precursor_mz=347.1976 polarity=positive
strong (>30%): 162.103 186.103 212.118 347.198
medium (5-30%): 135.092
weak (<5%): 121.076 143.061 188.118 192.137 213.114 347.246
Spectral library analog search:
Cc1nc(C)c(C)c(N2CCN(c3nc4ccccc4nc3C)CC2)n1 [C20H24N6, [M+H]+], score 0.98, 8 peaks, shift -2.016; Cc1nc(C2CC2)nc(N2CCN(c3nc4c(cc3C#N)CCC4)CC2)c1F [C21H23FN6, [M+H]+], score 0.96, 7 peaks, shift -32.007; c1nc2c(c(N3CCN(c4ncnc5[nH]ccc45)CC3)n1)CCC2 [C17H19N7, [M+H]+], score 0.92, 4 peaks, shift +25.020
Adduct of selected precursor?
[M+H]+
Neutral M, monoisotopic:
346.1906
Formulas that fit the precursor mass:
C20H22N6 (-0.8 ppm), C18H31ClO4 (-2.2 ppm), C17H31FN2S2 (-2.7 ppm), C13H28F2N2O6 (-3.5 ppm), C19H26F4O (-4.8 ppm); 21 CHNOPSFCl formulas within 5 ppm
What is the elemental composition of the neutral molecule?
C20H22N6
Annotate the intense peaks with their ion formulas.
212.118 C13H14N3+, 186.103 C11H12N3+, 162.103 C9H12N3+
Structure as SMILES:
Cc1nc2ccccc2nc1N1CCN(c2ncnc3c2CCC3)CC1
Which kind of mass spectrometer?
Orbitrap ID-X
Energy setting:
45% (normalized)
